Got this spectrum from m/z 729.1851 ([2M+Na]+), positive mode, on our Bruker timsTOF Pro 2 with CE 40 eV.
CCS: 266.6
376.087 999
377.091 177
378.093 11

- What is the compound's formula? C19H13F2N3O2
